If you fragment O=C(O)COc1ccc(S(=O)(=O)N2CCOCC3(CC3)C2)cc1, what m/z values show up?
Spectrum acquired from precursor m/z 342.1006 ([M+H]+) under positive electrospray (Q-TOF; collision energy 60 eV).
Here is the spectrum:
- STRONG [over 30%]: 77.039 / 81.034 / 92.026 / 96.081 / 109.029 / 121.029
- MEDIUM [5 to 30%]: 75.023 / 98.061
